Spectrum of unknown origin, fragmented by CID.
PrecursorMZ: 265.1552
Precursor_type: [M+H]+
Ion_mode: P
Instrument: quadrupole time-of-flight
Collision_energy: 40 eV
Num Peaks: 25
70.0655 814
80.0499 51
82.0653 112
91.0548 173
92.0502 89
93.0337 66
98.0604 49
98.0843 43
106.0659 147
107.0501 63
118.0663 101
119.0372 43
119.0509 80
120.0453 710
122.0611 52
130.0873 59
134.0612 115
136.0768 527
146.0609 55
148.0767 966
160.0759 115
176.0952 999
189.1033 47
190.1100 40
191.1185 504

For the [M+H]+ case the neutral comes to 265.1552 - 1.0073 = 264.1479 Da.
Got 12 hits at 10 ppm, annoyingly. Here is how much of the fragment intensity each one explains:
C14H20N2O3 +2.0 ppm, 100%
C8H21N6O2P +5.9 ppm, 65%
C7H17FN8O2 +7.8 ppm, 78%
C14H20N2O3 (+2.0 ppm, RDBE 6) gives the best fit to the product ions.
Key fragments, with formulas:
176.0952 C10H12N2O+, loss of C4H9O2
148.0767 C9H10NO+, loss of C5H11NO2
136.0768 C8H10NO+, loss of C6H11NO2
120.0453 C7H6NO+, loss of C7H15NO2
70.0655 C4H8N+, loss of C10H13NO3
Matched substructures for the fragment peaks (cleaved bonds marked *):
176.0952 *N1CCN(c2ccccc2O)CC1
Best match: methyl 3-[4-(2-hydroxyphenyl)piperazin-1-yl]propanoate (C14H20N2O3), SMILES C(CN1CCN(c2ccccc2O)CC1)C(=O)OC
